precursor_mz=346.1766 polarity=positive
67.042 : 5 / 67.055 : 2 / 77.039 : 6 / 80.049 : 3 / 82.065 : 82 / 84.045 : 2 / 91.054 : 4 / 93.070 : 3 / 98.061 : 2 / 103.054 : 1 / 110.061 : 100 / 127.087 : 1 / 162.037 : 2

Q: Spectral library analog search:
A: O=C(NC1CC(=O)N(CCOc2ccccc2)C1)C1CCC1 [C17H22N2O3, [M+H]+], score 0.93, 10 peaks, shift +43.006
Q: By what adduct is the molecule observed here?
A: [M+H]+
Q: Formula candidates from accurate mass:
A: C18H23N3O4 (+1.4 ppm), C18H23F4NO (-6.5 ppm), C14H19N9O2 (+9.1 ppm); 48 CHNOPSFCl formulas within 10 ppm
Q: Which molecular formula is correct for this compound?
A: C18H23N3O4
Q: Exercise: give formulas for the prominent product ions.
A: 110.061 C6H8NO+, 82.065 C5H8N+, 77.039 C6H5+
Q: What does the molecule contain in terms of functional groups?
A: amide; lactam; benzene ring
Q: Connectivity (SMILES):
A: C1(=O)NCCC1(C)C(=O)NC1CC(=O)N(CCOc2ccccc2)C1
Q: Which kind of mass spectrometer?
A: Bruker timsTOF Pro 2
Q: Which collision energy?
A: 60 eV
Q: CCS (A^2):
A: 183.9
